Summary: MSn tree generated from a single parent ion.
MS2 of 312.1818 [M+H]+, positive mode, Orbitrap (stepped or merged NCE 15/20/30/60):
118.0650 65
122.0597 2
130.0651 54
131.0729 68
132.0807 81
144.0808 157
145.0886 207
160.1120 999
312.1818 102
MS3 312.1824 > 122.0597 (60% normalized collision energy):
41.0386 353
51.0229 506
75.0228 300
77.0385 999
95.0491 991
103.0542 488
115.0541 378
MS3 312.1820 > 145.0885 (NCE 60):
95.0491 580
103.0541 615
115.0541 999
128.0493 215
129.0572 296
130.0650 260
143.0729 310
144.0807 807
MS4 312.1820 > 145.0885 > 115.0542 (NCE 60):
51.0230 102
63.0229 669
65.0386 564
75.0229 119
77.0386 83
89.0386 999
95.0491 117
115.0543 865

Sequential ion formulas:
C17H22N5O+ -(C10H14N4)-> C7H8NO+
C17H22N5O+ -(C7H11N4O)-> C10H11N+ -(CH4N)-> C9H7+
Question: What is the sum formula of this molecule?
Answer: C17H21N5O
Question: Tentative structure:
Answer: c1cc(C2(C(=O)N3CC(n4cncn4)C3)CC2)ccc1N(C)C
